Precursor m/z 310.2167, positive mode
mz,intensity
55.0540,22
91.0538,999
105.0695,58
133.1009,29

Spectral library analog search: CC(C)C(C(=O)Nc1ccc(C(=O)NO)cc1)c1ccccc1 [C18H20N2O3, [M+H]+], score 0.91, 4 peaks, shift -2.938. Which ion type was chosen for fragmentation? [M+H]+. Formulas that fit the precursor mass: C13H29ClFN5 (-0.4 ppm), C21H27NO (+0.5 ppm), C18H28FNO2 (-3.2 ppm), C16H27F4N (+4.7 ppm); 6 CHNOPSFCl formulas within 5 ppm. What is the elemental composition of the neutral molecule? C21H27NO. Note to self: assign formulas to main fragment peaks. 91.0538 C7H7+. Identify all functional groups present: amide, benzene ring. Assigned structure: CC(C)C(NC(=O)C(c1ccccc1)C(C)C)c1ccccc1. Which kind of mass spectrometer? Orbitrap ID-X. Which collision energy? NCE 60%.
